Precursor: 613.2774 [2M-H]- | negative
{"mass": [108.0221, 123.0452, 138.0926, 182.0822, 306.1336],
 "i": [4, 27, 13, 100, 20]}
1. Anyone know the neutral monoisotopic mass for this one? 307.1420
2. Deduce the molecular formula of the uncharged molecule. C16H21NO5
3. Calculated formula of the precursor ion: C32H41N2O10-
4. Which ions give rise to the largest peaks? 306.1336 C16H20NO5-, 182.0822 C9H12NO3-, 123.0452 C7H7O2-
5. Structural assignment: COc1ccccc1OCCC(=O)N1CCCC(C(=O)O)C1
6. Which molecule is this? 1-[3-(2-methoxyphenoxy)propanoyl]piperidine-3-carboxylic acid
7. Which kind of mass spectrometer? Bruker timsTOF Pro 2
8. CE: 40 eV
9. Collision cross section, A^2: 240.4
